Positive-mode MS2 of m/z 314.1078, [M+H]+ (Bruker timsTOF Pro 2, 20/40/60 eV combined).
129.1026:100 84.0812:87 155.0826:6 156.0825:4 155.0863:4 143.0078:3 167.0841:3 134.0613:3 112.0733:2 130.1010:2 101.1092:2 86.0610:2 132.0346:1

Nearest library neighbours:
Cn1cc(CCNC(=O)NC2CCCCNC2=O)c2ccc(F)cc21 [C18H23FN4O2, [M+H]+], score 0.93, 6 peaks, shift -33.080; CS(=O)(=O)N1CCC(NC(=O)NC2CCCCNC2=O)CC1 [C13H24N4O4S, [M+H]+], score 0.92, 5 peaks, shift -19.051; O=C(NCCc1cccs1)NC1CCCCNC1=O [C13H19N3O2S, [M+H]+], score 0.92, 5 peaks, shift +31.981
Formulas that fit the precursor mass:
C10H19NO10 (-1.2 ppm), C14H17ClFN3O2 (+3.8 ppm), C7H11F4N9O (-5.6 ppm), C9H17ClF5N3O (+8.0 ppm); 46 CHNOPSFCl formulas within 10 ppm
Formula:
C14H17ClFN3O2
Substructures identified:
lactam, urea, benzene ring, aryl fluoride, aryl chloride
Predicted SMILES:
O=C(NCc1ccc(F)c(Cl)c1)NC1CCCCNC1=O
